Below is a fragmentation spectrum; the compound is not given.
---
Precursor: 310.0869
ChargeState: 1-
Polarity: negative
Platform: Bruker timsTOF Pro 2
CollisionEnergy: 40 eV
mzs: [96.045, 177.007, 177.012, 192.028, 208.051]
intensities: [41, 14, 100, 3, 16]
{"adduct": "[M-H]-", "formula": "C15H18ClNO4", "rdbe": "7", "groups": "carboxylic acid; amide; methoxy; benzene ring; aryl chloride", "smiles": "C1(c2ccccc2Cl)CC1C(=O)N(CCOC)CC(=O)O"}
